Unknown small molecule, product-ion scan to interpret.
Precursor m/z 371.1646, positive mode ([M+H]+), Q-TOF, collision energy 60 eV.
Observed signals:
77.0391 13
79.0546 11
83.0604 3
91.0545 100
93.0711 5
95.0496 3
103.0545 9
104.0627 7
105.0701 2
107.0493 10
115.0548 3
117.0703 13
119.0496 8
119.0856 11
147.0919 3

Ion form [M+H]+; neutral M computed as 371.1646 - 1.0073 = 370.1573.
Taking C17H26N2O5S from the 82 candidates at 10 ppm (+2.9 ppm error, RDBE 6).
Going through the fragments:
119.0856 C9H11+, loss of C8H16N2O5S
117.0703 C9H9+, loss of C8H18N2O5S
91.0545 C7H7+, loss of C10H20N2O5S; benzyl/tropylium
79.0546 C6H7+, loss of C11H20N2O5S
77.0391 C6H5+, loss of C11H22N2O5S; phenyl
Pretty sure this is CCOC(=O)N1CCN(S(=O)(=O)c2cc(C(C)C)ccc2OC)CC1 - formula checks out as C17H26N2O5S.
